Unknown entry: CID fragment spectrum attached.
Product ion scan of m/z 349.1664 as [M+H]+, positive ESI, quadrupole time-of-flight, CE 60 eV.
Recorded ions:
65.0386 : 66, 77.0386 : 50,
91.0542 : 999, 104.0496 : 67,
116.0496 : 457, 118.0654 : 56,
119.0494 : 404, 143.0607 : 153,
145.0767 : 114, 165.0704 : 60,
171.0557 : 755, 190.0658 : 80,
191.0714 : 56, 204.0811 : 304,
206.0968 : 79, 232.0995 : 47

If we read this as [M+H]+, the neutral should be 349.1664 - 1.0073 = 348.1591 Da.
Entry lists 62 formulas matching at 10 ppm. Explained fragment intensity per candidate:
C20H20N4O2 +1.4 ppm, 99%
C17H21FN4O3 -1.9 ppm, 86%
C18H25N2O3P -3.3 ppm, 86%
C15H21ClN8 +3.9 ppm, 85%
C13H17FN10O +5.9 ppm, 99%
Result: C20H20N4O2 (+1.4 ppm, RDBE 13). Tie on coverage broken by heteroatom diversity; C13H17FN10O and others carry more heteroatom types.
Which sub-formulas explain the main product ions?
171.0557 C10H7N2O+, loss of C10H14N2O
145.0767 C9H9N2+, loss of C11H12N2O2
143.0607 C9H7N2+, loss of C11H14N2O2
119.0494 C8H7O+, loss of C12H14N4O
116.0496 C8H6N+, loss of C12H15N3O2
104.0496 C7H6N+, loss of C13H15N3O2
91.0542 C7H7+, loss of C13H14N4O2; benzyl/tropylium
Substructures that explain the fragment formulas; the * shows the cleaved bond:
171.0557 *C(=O)c1cncn1-c1ccccc1
145.0767 *c1cncn1-c1ccccc1
143.0607 *c1cncn1-c1ccccc1
119.0494 *Cc1cccc(C(*)=O)c1
These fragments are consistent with N-{[3-(ethylcarbamoyl)phenyl]methyl}-1-phenyl-1H-imidazole-5-carboxamide, C20H20N4O2 (CCNC(=O)c1cccc(CNC(=O)c2cncn2-c2ccccc2)c1).
